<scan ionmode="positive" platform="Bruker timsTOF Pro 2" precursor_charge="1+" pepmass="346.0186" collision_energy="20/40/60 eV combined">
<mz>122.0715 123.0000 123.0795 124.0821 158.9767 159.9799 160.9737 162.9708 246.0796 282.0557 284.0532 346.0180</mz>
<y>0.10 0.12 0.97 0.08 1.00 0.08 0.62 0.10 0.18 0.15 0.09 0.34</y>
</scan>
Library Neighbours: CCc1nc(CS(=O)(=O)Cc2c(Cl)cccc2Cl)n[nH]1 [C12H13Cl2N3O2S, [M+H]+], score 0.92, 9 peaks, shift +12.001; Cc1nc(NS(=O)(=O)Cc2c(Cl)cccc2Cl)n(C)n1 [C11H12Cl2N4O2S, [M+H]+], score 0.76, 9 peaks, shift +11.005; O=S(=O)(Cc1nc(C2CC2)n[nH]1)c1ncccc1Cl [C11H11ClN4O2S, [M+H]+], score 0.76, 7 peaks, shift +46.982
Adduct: [M+H]+
Neutral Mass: 345.0106
Formula: C13H13Cl2N3O2S
Smiles: O=S(=O)(Cc1nc(C2CC2)n[nH]1)Cc1c(Cl)cccc1Cl
Name: 3-cyclopropyl-5-{[(2,6-dichlorophenyl)methanesulfonyl]methyl}-1H-1,2,4-triazole
